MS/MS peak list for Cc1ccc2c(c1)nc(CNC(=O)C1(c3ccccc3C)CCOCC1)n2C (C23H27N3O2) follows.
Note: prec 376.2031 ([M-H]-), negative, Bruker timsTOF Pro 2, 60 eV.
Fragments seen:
data = [(116.051, 11), (129.070, 8), (141.070, 13), (145.078, 65), (156.057, 31), (157.062, 17), (157.067, 11), (201.092, 100)]
CCS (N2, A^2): 195.3
